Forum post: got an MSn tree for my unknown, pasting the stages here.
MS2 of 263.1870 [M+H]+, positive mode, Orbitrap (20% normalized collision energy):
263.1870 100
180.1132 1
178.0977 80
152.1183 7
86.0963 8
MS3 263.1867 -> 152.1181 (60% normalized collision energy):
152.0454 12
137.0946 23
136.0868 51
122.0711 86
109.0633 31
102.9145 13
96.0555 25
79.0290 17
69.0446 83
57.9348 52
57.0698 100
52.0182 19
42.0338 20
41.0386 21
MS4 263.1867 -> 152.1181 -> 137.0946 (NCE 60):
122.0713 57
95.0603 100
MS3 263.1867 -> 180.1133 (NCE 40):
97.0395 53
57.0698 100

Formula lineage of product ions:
C14H23N4O+ -(C6H9NO)-> C8H14N3+ -(CH3)-> C7H11N3+
C14H23N4O+ -(C5H9N)-> C9H14N3O+
1. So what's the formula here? C14H22N4O
2. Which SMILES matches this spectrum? n1cc(NC(=O)NC2CC(C)C2)cnc1C(C)(C)C
3. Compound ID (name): 1-(2-tert-butylpyrimidin-5-yl)-3-(3-methylcyclobutyl)urea
